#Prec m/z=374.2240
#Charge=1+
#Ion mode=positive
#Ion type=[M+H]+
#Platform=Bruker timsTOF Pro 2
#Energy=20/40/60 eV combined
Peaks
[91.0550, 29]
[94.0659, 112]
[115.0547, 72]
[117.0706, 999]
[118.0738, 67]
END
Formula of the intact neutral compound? C24H27N3O. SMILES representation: Cc1ccc(CN(C(=O)NCc2cccn2C)C2CCc3ccccc32)cc1.
